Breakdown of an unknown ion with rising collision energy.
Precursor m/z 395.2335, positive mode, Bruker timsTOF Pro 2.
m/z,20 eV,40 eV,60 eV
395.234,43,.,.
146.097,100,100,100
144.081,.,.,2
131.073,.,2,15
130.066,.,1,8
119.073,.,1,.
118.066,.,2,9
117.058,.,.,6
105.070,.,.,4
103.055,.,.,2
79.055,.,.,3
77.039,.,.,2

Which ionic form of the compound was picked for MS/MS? [M+H]+. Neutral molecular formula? C24H30N2O3. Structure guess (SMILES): COc1ccc(C2(CNC(=O)C(C)N3CCc4ccccc43)CCOCC2)cc1.
